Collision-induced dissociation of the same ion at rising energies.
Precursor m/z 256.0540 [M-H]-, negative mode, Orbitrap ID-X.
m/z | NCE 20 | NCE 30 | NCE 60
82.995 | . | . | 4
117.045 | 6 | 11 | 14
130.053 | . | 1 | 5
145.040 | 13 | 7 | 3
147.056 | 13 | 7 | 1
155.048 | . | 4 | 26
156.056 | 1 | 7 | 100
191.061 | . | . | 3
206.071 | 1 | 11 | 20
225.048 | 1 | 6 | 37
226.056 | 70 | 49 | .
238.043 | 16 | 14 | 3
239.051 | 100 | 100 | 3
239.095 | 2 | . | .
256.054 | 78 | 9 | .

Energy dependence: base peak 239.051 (C13H9N3S-) at low CE -> 156.056 (C9H6N3-) at high CE.
1. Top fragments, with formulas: 239.051 C13H9N3S-; 238.043 C13H8N3S-; 225.048 C13H9N2S-; 156.056 C9H6N3-; 155.048 C9H5N3-; 117.045 C7H5N2-
2. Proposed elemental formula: C13H11N3OS
3. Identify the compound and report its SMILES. [nH]1c(CC(=NO)c2cccs2)nc2ccccc12
